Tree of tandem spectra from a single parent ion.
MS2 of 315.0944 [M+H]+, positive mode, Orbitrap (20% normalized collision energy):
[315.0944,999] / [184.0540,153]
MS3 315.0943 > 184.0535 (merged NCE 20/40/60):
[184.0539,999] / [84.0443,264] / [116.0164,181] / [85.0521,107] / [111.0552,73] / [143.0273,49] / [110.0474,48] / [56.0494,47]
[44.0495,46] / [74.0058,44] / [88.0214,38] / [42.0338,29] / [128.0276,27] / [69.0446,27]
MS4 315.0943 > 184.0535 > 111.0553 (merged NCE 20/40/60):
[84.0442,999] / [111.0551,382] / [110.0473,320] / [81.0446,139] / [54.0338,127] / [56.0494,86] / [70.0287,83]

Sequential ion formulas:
C12H19N4O2S2+ -(C5H9NOS)-> C7H10N3OS+ -(C2H3NS)-> C5H7N2O+
Q: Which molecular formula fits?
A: C12H18N4O2S2
Q: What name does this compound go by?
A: 4-(3-methyl-1,2,4-thiadiazol-5-yl)-2-(thiomorpholine-4-carbonyl)morpholine
Q: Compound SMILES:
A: Cc1nsc(N2CCOC(C(=O)N3CCSCC3)C2)n1
